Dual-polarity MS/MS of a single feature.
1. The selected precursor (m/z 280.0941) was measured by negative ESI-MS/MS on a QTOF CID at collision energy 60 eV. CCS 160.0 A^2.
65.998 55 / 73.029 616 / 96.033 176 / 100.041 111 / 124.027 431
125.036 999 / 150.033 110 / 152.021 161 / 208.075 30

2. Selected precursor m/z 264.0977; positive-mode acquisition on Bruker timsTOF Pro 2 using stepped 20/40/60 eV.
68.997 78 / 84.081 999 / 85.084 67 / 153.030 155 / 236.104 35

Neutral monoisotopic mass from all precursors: 281.1014 from 280.0941 as [M-H]-; 281.1010 from 264.0977 as [M+H-H2O]+.
formula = C12H15N3O5
fragments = from the [M-H]- precursor, 152.021 C6H4N2O3-; 125.036 C5H5N2O2-; 100.041 C4H6NO2-; 96.033 C4H4N2O-; 73.029 C3H5O2-
smiles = CC(C(=O)O)N(C(=O)c1c[nH]c(=O)n(C)c1=O)C1CC1
